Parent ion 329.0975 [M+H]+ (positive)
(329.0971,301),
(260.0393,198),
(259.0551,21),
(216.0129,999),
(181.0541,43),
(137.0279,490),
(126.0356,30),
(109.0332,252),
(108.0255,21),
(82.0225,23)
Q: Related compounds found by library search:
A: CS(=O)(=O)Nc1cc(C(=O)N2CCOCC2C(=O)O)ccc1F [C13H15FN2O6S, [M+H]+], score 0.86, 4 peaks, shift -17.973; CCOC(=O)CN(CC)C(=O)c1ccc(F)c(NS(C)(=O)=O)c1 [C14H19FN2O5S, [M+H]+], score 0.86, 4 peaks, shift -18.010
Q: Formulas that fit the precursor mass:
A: C19H14F2O3 (-2.7 ppm), C14H17FN2O4S (+2.8 ppm), C10H17FN2O9 (-4.8 ppm), C9H17F5N2O3S (+6.8 ppm); 79 CHNOPSFCl formulas within 10 ppm
Q: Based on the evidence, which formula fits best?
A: C14H17FN2O4S
Q: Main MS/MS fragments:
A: 260.0393 C10H11FNO4S+; 216.0129 C8H7FNO3S+
Q: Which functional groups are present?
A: amide, aniline nitrogen, sulfonamide, benzene ring, morpholine, aryl fluoride
Q: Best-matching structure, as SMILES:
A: O=S(C)(=O)Nc1cc(C(=O)N2CCOCC23CC3)ccc1F
Q: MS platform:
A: Bruker timsTOF Pro 2
Q: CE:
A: stepped 20/40/60 eV
Q: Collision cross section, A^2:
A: 170.9
